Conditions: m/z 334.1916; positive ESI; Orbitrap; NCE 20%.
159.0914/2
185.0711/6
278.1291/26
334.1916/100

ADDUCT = [M+H]+
NEUTRAL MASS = 333.1841
CANDIDATE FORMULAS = C21H23N3O (+0.6 ppm), C13H27N5O3S (+2.6 ppm), C19H28NO2P (-4.3 ppm), C16H23F4N3 (+4.5 ppm); 14 CHNOPSFCl formulas within 5 ppm
FORMULA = C21H23N3O
SMILES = n1cc(C(=O)Nc2ccc(C(C)(C)C)cc2)c(C)n1-c1ccccc1
